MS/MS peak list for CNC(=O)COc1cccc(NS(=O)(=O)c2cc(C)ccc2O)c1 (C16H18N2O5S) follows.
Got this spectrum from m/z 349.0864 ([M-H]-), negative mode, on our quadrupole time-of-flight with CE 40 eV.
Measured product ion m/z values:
212.072 100
122.038 83
213.079 81
195.069 55
197.057 27
65.999 21
106.043 17 C7H6O-
107.050 14 C7H7O-
105.035 11 C7H5O-
171.068 11
92.013 11
146.074 10
168.996 9 C7H5O3S-
349.088 8 C16H17N2O5S-
147.046 8 C9H7O2-
171.012 6 C7H7O3S-
129.070 5
278.047 5
145.052 4
158.038 4
